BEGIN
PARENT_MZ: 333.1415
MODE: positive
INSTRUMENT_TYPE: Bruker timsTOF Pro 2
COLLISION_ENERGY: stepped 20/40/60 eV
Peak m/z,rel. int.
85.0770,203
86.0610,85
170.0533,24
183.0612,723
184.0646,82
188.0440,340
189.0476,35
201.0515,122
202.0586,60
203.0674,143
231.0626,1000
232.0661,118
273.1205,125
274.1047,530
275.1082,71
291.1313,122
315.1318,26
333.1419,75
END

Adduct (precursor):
[M+H]+
Q: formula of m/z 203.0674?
C13H9F2+
Identify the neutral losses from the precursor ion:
C2H2O (ketene) to 291.1313
Molecular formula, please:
C18H18F2N2O2
Predicted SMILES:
CC(=O)NCCNC(=O)c1ccc(-c2ccc(F)cc2C)c(F)c1
